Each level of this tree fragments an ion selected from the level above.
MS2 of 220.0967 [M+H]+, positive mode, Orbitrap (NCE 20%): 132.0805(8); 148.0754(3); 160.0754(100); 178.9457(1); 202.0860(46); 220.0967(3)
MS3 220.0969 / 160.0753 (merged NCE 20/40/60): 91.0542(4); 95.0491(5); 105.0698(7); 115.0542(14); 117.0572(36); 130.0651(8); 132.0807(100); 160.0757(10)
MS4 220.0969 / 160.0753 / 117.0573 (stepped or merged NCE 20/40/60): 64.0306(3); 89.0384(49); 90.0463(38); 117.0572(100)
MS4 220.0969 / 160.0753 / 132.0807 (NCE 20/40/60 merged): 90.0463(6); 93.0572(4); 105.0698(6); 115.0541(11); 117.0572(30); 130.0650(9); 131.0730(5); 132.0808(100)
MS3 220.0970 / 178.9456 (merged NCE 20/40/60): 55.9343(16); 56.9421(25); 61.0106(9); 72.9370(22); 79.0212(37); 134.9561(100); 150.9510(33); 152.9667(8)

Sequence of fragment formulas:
C12H14NO3+, minus C2H4O2 gives C10H10NO+, minus C2H3O gives C8H7N+
C12H14NO3+, minus C2H4O2 gives C10H10NO+, minus CO gives C9H10N+
Q: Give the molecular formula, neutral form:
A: C12H13NO3
Q: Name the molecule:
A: 3-(2-oxo-1,2,3,4-tetrahydroquinolin-1-yl)propanoic acid
Q: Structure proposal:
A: O=C(O)CCN1C(=O)CCc2ccccc21
